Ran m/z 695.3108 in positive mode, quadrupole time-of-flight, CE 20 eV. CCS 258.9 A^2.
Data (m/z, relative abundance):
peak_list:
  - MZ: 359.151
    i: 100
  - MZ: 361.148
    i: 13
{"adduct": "[2M+Na]+", "formula": "C18H25ClN2O2"}
